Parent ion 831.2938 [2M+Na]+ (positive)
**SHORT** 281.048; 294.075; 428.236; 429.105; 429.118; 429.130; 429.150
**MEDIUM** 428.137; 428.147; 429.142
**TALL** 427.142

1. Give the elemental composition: C19H24N4O4S
2. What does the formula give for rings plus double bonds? 10
3. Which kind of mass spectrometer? Bruker timsTOF Pro 2
4. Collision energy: 20/40/60 eV combined
5. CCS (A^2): 265.4
